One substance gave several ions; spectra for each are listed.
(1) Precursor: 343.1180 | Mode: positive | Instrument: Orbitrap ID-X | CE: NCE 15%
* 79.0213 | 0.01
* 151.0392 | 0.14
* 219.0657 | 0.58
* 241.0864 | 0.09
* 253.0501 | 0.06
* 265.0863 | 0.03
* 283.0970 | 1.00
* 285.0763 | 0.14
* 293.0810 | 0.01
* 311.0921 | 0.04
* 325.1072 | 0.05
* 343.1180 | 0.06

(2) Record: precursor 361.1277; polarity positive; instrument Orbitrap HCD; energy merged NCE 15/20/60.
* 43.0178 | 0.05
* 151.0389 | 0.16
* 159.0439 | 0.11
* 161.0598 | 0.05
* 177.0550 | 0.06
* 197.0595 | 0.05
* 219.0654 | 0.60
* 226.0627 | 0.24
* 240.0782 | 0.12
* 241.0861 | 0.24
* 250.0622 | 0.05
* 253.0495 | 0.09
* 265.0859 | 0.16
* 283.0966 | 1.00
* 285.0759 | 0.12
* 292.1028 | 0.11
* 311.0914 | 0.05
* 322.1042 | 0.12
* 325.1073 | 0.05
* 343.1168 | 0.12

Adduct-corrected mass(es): 360.1213 from 343.1180 as [M+H-H2O]+; 360.1204 from 361.1277 as [M+H]+.
Based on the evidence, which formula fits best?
C19H20O7
Top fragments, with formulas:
from the [M+H-H2O]+ precursor, 285.0763 C16H13O5+; 283.0970 C17H15O4+; 241.0864 C15H13O3+; 219.0657 C12H11O4+; 151.0392 C8H7O3+
Candidate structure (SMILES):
COC(=O)C1C(CC(C)=O)C=CC(O)C12Oc1cc(C)cc(O)c1C2=O
